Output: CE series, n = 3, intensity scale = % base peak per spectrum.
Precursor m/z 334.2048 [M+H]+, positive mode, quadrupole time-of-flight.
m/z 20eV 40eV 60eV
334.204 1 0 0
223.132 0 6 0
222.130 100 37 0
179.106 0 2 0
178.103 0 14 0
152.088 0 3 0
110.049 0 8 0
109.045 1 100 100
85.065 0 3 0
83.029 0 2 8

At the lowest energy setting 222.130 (C13H17FNO+) is the base peak; at the highest, 109.045 (C7H6F+) is.
- Annotate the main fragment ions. 222.130 C13H17FNO+, 178.103 C11H13FN+, 109.045 C7H6F+
- What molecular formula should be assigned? C17H24FN5O
- What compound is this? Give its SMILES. n1(C(C)C)nnnc1CN(Cc1cccc(F)c1)CC1CCCO1
- Best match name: [(3-fluorophenyl)methyl][(oxolan-2-yl)methyl]{[1-(propan-2-yl)-1H-1,2,3,4-tetrazol-5-yl]methyl}amine
